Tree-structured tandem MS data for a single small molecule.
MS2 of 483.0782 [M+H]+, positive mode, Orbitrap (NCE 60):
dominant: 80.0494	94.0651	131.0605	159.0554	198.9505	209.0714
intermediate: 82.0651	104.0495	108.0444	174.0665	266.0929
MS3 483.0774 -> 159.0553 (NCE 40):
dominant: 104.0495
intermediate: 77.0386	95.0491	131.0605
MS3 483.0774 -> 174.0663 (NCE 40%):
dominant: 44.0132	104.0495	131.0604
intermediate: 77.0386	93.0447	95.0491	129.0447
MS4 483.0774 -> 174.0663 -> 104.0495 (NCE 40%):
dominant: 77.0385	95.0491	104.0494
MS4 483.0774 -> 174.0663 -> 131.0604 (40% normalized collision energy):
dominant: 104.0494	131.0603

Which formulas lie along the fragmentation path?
C21H20BrN6O3+ -(C12H13BrN4O2)-> C9H7N2O+
C21H20BrN6O3+ -(C12H12BrN3O2)-> C9H8N3O+ -(C2H2N2O)-> C7H6N+
C21H20BrN6O3+ -(C12H12BrN3O2)-> C9H8N3O+ -(CHNO)-> C8H7N2+
Q: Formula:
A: C21H19BrN6O3
Q: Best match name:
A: Complement factor D-IN-1
Q: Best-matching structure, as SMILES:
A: NC(=O)c1nn(CC(=O)N2C(C(=O)Nc3cccc(Br)n3)CC3CC32)c2ccccc12
